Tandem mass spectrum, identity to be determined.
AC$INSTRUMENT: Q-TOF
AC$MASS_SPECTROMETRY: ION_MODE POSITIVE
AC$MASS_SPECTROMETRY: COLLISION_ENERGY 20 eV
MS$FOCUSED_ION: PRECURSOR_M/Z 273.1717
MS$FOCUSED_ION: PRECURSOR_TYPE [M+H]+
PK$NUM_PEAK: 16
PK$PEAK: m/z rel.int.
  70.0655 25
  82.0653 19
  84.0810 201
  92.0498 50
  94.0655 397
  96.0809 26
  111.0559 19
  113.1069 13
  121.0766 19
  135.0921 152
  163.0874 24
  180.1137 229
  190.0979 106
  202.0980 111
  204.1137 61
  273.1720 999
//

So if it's [M+H]+, the molecule itself is 273.1717 - 1.0073 = 272.1644 Da.
10 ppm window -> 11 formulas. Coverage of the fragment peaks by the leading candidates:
C12H21FN4O2 -1.6 ppm, 78%
C15H20N4O +2.6 ppm, 99%
C13H25N2O2P -3.5 ppm, 63%
C8H17FN10 +8.3 ppm, 61%
C12H24N4OS -9.8 ppm, 78%
C15H20N4O explains the most fragment signal, so it is taken as the formula (+2.6 ppm, 8 rings plus double bonds).
Major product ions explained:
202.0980 C11H12N3O+, loss of C4H9N
180.1137 C9H14N3O+, loss of C6H7N
135.0921 C8H11N2+, loss of C7H10N2O
94.0655 C6H8N+, loss of C9H13N3O
84.0810 C5H10N+, loss of C10H11N3O
Portions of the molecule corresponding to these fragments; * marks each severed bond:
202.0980 *CN(Cc1cccnc1)Cc1ccon1
180.1137 *N(Cc1ccon1)CC1CCNC1
135.0921 *CN(C*)Cc1cccnc1
94.0655 *Cc1cccnc1
Verdict: [(1,2-oxazol-3-yl)methyl][(pyridin-3-yl)methyl][(pyrrolidin-3-yl)methyl]amine, formula C15H20N4O, SMILES c1cncc(CN(Cc2ccon2)CC2CCNC2)c1.
